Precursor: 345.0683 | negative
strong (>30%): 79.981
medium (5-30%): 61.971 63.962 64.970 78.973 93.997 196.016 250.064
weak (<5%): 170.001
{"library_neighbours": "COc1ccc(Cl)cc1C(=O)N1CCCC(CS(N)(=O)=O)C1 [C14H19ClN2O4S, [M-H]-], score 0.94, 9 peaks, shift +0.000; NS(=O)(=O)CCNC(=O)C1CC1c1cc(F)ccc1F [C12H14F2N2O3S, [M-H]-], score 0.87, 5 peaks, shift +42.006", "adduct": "[M-H]-", "candidate_formulas": "C14H19ClN2O4S (+0.5 ppm), C11H14N4O9 (-1.4 ppm), C8H14F3N6O4P (-3.0 ppm); 114 CHNOPSFCl formulas within 10 ppm", "formula": "C14H19ClN2O4S", "fragments": "250.064 C13H13ClNO2-; 93.997 CH4NO2S-; 79.981 H2NO2S-; 64.970 HO2S-; 63.962 O2S-", "smiles": "COc1cc(Cl)ccc1C(=O)N1CCCC(CS(N)(=O)=O)C1", "instrument": "Bruker timsTOF Pro 2", "collision_energy": "40 eV", "ccs": "175.8"}
